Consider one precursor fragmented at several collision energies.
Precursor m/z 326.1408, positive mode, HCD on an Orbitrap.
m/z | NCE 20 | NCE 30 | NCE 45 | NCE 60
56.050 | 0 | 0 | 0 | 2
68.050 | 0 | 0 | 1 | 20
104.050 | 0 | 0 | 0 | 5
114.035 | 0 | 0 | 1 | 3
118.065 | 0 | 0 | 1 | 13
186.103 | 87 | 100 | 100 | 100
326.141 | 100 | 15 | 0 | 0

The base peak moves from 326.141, C17H17FN5O+, at the lowest energy to 186.103, C11H12N3+, at the highest.
adduct	[M+H]+
formula	C17H16FN5O
smiles	Cn1c(CCNC(=O)c2ccc(F)cn2)nnc1-c1ccccc1
